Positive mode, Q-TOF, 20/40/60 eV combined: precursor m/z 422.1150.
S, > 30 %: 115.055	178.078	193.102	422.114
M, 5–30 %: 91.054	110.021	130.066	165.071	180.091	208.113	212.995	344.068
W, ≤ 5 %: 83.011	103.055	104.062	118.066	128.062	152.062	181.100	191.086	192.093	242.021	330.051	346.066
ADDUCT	[M+H]+
CANDIDATE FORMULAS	C20H18F3N3O2S (+1.3 ppm), C19H20ClF4NO3 (+2.2 ppm), C23H14F3N3O2 (+9.3 ppm); 209 CHNOPSFCl formulas within 10 ppm
FORMULA	C20H18F3N3O2S
FRAGMENTS	212.995 C5H4F3N2O2S+, 115.055 C9H7+, 91.054 C7H7+
GROUPS	sulfonamide; benzene ring; pyrazole; trifluoromethyl
SMILES	c1cccc(C2CN(S(=O)(=O)c3cnn(CC(F)(F)F)c3)Cc3ccccc32)c1
